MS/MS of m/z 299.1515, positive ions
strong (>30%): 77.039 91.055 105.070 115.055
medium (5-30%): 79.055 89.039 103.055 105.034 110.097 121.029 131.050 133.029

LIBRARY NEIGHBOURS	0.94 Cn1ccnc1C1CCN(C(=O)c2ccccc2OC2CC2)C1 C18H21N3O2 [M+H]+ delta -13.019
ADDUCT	[M+H]+
FORMULA	C16H18N4O2
FRAGMENTS	115.055 C9H7+, 91.055 C7H7+, 77.039 C6H5+
DIAGNOSTIC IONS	105.034 = benzoyl; 77.039 = phenyl
GROUPS	amide; benzene ring; pyrrolidine
SMILES	O=C(c1ccccc1OC1CC1)N1CCC(n2cncn2)C1
INSTRUMENT	Bruker timsTOF Pro 2
COLLISION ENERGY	60 eV
